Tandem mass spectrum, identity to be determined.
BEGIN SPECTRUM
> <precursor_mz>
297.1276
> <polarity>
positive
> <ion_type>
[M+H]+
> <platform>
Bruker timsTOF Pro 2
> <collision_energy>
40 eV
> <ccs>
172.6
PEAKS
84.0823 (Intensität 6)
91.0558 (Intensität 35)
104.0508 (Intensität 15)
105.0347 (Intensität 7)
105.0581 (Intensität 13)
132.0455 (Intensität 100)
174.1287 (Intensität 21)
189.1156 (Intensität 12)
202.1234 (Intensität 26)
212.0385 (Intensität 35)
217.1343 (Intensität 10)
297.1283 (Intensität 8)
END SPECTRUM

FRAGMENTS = 212.0385 C9H10NO3S+, 202.1234 C13H16NO+, 189.1156 C12H15NO+, 174.1287 C12H16N+, 132.0455 C8H6NO+, 105.0581 C7H7N+, 104.0508 C7H6N+, 91.0558 C7H7+
NEUTRAL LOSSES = C5H11N (piperidine) to 212.0385
DIAGNOSTIC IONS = 105.0347 = benzoyl, 91.0558 = benzyl/tropylium, 84.0823 = tetrahydropyridinium (piperidine type)
FORMULA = C14H20N2O3S
GROUPS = amide, sulfonamide, benzene ring, piperidine
SMILES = CS(=O)(=O)NCc1ccc(C(=O)N2CCCCC2)cc1
